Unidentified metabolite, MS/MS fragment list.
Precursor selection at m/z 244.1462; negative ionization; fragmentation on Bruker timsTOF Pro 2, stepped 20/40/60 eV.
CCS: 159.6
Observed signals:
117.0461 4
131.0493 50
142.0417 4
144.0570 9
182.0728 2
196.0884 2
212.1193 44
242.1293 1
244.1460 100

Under [M-H]-, neutral M equals 244.1462 + 1.0073 = 245.1535 Da.
Formula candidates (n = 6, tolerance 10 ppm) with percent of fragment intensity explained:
C14H19N3O +2.7 ppm, 96%
C12H24NO2P -4.0 ppm, 57%
C7H16FN9 +9.0 ppm, 59%
Unlike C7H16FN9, C14H19N3O can explain m/z 212.1193, namely as C13H14N3-.
We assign C14H19N3O, which fits the MS/MS peaks best (+2.7 ppm; RDBE = 7).
Working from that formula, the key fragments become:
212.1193 C13H14N3-, loss of methanol (CH4O)
144.0570 C8H6N3-, loss of C6H12O
117.0461 C7H5N2-, loss of C7H13NO
With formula C14H19N3O, the structure that explains the spectrum is COCCC1(CNc2nc3ccccc3[nH]2)CC1.
